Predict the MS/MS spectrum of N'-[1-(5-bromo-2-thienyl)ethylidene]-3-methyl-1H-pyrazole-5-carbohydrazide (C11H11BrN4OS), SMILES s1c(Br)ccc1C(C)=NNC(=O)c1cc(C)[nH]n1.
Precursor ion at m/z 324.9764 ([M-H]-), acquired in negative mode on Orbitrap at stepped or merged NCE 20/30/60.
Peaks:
Large:
78.918 [Br-]	137.017 [C6H5N2S-]	189.038	202.020	245.050 [C11H9N4OS-]	324.976 [C11H10BrN4OS-]
Medium:
109.011 [C6H5S-]	160.906 [C4H2BrS-]	163.062 [C7H7N4O-]	185.083	190.033	217.044
